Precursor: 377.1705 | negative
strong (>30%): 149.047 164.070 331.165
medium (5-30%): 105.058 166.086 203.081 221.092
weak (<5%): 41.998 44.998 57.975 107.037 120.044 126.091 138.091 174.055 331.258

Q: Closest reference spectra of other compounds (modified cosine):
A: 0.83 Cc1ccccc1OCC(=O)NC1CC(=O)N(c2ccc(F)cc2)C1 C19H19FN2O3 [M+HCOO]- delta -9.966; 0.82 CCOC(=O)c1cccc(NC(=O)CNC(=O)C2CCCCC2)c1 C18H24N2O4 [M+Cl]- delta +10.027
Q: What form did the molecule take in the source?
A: [M+HCOO]-
Q: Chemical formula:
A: C18H24N2O4
Q: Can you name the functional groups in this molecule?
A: ester; amide; methoxy; benzene ring
Q: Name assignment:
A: Methyl 4-(2-(cyclohexanecarboxamido)acetamido)-3-methylbenzoate
Q: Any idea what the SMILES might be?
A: COC(=O)c1ccc(NC(=O)CNC(=O)C2CCCCC2)c(C)c1
Q: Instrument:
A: Orbitrap ID-X
Q: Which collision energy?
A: stepped or merged NCE 15/20/60
